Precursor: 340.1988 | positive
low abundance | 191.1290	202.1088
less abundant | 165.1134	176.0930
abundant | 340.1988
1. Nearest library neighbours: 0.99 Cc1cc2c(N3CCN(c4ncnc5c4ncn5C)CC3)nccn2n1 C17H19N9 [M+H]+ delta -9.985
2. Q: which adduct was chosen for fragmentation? [M+H]+
3. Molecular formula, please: C16H21N9
4. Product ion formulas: 191.1290 C10H15N4+, 176.0930 C8H10N5+, 165.1134 C8H13N4+
5. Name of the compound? N,N-dimethyl-6-(4-{1-methyl-1H-pyrazolo[3,4-d]pyrimidin-4-yl}piperazin-1-yl)pyrimidin-4-amine
6. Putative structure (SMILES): CN(C)c1cc(N2CCN(c3ncnc4c3cnn4C)CC2)ncn1
7. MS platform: Orbitrap ID-X
8. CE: 20% (normalized)
